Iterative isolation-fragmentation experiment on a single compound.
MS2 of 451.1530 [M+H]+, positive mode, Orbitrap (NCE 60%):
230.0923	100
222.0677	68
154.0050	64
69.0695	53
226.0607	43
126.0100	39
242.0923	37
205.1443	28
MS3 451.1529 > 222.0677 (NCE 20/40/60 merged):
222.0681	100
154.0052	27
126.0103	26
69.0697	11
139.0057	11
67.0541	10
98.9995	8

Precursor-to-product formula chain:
C24H24ClN4O3+ -(C12H11N3O2)-> C12H13ClNO+
Question: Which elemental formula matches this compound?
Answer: C24H23ClN4O3
Question: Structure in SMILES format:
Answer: COc1cc2ncc(C#N)c(N3CCC(C(=O)Nc4cccc(Cl)c4)CC3)c2cc1OC
Question: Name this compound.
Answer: N-(3-CHLOROPHENYL)-1-(3-CYANO-6,7-DIMETHOXYQUINOLIN-4-YL)PIPERIDINE-4-CARBOXAMIDE
